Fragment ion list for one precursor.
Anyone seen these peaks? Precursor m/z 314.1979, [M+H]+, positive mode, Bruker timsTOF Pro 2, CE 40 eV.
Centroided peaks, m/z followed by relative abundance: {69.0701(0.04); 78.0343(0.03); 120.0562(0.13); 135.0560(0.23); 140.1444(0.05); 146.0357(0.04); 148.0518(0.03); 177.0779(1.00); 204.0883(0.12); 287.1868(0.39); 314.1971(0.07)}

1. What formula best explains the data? C17H23N5O
2. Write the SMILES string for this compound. CN(C(=O)c1ccnc(-n2cncn2)c1)C1CCCCCCC1
